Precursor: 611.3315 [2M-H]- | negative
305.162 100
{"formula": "C15H22N4O3", "fragments": "305.162 C15H21N4O3-", "instrument": "Bruker timsTOF Pro 2", "collision_energy": "stepped 20/40/60 eV", "ccs": "245.9"}
